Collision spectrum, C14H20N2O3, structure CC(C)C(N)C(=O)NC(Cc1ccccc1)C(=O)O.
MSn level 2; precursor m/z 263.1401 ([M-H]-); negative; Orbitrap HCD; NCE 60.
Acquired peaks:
41.998/1.00 115.087/0.98 91.055/0.53 147.045/0.19 72.009/0.17 44.014/0.16 118.066/0.07
